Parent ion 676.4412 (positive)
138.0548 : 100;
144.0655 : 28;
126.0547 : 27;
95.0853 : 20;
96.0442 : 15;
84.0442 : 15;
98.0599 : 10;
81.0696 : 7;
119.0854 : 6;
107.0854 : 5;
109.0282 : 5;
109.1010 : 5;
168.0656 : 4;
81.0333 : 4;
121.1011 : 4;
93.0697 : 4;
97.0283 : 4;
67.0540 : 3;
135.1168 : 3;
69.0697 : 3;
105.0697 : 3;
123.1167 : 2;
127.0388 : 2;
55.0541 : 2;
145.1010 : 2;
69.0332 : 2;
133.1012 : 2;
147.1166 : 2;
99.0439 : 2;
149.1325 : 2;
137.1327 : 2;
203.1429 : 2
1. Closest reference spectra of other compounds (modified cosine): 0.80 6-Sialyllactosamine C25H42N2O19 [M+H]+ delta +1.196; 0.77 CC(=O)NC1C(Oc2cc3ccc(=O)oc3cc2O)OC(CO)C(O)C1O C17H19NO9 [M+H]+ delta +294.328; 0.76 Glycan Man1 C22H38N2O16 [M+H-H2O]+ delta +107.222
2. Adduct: [M+H]+
3. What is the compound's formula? C38H61NO9
4. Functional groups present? carboxylic acid, amide, alcohol, glycoside
5. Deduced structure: C12(C)CCC(OC3OC(CO)C(O)C(O)C3NC(C)=O)C(C)(C)C1CCC1(C)C2CC=C2C3CC(C)(C)CCC3(C(=O)O)C(O)CC21C
6. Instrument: Orbitrap ID-X
7. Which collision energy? NCE 60
